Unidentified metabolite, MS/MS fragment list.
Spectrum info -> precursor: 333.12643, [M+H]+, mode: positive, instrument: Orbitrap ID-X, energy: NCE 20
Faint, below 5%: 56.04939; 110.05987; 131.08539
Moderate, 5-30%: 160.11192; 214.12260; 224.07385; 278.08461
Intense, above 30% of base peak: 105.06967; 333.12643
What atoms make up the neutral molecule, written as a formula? C17H20N2O3S
Q: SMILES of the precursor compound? Cc1cc(OC2CN(S(=O)(=O)CCc3ccccc3)C2)ccn1
